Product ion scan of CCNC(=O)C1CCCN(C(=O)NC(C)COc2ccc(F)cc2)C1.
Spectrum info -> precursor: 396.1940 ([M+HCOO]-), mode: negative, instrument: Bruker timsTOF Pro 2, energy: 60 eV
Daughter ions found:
86.0608 9
91.0181 3
91.0203 3
111.0257 100
155.1190 4
